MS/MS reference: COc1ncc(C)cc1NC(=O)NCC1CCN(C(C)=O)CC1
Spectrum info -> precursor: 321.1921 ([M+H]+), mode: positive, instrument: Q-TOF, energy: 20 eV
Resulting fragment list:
124.0639,7
139.0874,100
141.1035,2
157.1343,5
165.0666,4
171.1499,3
183.1139,13
321.1925,14
